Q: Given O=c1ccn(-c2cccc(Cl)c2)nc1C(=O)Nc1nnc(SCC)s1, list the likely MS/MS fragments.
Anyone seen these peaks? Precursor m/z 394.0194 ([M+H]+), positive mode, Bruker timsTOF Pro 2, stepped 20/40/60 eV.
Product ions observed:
Mass | int
394.020 | 100
205.017 | 85
142.053 | 35
233.012 | 26
114.034 | 6
150.011 | 6
115.042 | 5
141.045 | 4
207.033 | 4
187.995 | 4
170.048 | 3
111.000 | 2
CCS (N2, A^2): 192.9
